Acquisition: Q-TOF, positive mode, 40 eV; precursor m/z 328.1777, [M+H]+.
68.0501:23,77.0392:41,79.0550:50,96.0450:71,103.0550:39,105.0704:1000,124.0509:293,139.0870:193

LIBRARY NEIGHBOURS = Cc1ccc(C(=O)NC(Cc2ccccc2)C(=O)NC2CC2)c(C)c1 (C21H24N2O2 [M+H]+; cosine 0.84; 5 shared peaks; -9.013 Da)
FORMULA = C17H21N5O2
FRAGMENTS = 139.0870 C7H11N2O+; 124.0509 C5H6N3O+; 105.0704 C8H9+; 103.0550 C8H7+; 96.0450 C5H6NO+; 79.0550 C6H7+; 77.0392 C6H5+
DIAGNOSTIC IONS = 77.0392 = phenyl
SMILES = Cc1ccc(CN2CCC(NC(=O)Cc3cnnn3C)C2=O)cc1
